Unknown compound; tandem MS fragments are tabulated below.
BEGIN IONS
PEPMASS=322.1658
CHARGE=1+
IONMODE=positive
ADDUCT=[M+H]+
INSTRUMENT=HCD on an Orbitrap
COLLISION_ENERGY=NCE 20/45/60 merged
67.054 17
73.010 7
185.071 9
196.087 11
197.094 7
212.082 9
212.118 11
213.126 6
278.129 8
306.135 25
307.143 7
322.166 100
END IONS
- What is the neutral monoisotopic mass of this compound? 321.1590
- What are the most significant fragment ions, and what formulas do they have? 307.143 C17H17N5O+; 306.135 C17H16N5O+; 212.118 C13H14N3+; 212.082 C12H10N3O+; 197.094 C12H11N3+; 196.087 C12H10N3+; 185.071 C11H9N2O+; 67.054 C5H7+
- Which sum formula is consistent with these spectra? C18H19N5O
- IHD? 12
- Which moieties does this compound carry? aniline nitrogen, benzene ring, pyrimidine
- Suggested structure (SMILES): Cc1ccc(Oc2ccc(Nc3cc(C(C)C)ncn3)cc2)nn1
